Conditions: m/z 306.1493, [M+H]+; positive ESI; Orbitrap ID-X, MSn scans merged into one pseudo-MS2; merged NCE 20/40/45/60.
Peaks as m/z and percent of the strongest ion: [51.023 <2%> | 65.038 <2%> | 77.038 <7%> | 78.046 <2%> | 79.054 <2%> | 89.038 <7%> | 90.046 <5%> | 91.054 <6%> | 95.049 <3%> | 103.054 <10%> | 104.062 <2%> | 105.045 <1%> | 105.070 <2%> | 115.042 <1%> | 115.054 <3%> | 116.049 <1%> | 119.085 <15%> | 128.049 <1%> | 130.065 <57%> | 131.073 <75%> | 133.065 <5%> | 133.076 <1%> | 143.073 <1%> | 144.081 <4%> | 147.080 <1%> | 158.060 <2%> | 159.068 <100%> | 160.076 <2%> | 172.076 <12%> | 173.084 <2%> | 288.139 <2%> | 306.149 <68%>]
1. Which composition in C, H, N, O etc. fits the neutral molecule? C20H19NO2
2. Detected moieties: ketone; benzene ring; pyridine
3. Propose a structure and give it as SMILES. Cc1ccc2cccc(OCC(=O)c3ccc(C)c(C)c3)c2n1
